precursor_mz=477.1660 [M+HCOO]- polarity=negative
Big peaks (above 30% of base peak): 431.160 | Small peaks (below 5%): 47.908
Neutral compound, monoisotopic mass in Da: 432.1672. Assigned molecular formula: C20H24F4N2O4. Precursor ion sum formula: C21H25F4N2O6-. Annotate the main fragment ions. 431.160 C20H23F4N2O4-. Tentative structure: CC(C)(C)OC(=O)N1CCC(C(=O)NCC(=O)c2ccc(F)c(C(F)(F)F)c2)CC1. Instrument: Orbitrap ID-X. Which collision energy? NCE 20%.
